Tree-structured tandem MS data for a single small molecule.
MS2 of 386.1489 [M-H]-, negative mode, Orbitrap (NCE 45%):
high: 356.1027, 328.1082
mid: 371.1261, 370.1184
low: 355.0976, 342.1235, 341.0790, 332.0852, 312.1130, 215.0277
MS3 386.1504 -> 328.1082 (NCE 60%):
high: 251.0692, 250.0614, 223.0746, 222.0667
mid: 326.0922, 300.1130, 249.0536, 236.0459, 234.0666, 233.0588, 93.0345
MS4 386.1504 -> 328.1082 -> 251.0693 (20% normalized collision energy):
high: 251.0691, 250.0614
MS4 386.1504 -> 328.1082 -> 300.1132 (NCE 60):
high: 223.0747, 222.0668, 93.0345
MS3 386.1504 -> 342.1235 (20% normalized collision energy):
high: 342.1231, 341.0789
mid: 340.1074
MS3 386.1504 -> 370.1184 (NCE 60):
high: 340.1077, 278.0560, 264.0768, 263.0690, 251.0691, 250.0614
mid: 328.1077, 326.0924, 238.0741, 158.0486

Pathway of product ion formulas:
C23H20N3O3- -(C3H6O)-> C20H14N3O2- -(CO)-> C19H14N3O-
C23H20N3O3- -(C2H4O)-> C21H16N3O2-
C23H20N3O3- -(CH4)-> C22H16N3O3-
formula	C23H21N3O3
name	APS-2-79
smiles	COc1cc2ncnc(Nc3ccc(Oc4ccccc4)cc3C)c2cc1OC
